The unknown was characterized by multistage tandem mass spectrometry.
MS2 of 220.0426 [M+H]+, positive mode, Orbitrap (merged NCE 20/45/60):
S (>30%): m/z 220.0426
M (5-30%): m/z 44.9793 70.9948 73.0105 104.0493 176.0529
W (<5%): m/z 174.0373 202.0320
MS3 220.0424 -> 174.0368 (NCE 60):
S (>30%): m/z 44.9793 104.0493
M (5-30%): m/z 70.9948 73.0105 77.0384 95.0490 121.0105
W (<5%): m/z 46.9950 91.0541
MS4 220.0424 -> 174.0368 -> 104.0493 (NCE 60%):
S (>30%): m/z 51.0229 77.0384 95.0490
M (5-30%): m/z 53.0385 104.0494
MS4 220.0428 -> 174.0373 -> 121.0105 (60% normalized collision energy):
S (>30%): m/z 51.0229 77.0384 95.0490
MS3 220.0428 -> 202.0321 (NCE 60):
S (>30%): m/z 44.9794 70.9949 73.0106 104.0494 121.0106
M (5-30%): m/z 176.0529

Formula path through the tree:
C11H10NO2S+ -(CH2O2)-> C10H8NS+ -(C3H3N)-> C7H5S+
C11H10NO2S+ -(H2O)-> C11H8NOS+
Write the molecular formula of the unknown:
C11H9NO2S
Annotation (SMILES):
Cc1nc(-c2ccccc2)sc1C(=O)O
